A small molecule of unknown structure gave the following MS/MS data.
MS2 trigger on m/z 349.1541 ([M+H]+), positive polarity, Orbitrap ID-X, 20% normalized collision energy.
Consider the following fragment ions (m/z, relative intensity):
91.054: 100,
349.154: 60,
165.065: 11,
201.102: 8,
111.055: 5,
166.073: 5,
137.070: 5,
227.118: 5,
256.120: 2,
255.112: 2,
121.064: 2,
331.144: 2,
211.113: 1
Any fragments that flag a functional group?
91.054 = benzyl/tropylium
State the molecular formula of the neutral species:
C21H20N2O3
Calculate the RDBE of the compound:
13
Give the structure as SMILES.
CC(Oc1ccccc1)C(=O)Nc1ncccc1OCc1ccccc1
